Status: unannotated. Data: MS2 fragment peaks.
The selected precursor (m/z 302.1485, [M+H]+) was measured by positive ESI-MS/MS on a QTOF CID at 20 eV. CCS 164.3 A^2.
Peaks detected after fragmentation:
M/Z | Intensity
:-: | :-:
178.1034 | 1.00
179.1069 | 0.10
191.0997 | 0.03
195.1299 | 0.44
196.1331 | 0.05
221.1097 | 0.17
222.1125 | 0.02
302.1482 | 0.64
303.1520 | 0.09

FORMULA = C14H18F3N3O
SMILES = O=C(NCC(F)F)NC1CCCN(c2ccccc2F)C1
NAME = 3-(2,2-difluoroethyl)-1-[1-(2-fluorophenyl)piperidin-3-yl]urea
